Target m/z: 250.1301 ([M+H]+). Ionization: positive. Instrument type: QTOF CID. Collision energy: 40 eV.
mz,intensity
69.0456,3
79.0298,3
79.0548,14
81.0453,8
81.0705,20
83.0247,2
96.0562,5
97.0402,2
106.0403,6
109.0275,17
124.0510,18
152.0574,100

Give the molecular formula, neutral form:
C11H15N5O2
Parent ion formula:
C11H16N5O2+
Determine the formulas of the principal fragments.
152.0574 C5H6N5O+; 81.0705 C6H9+; 79.0548 C6H7+
Structure, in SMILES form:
Cn1nnc2c(=O)n(CC3(O)CCCC3)cnc21
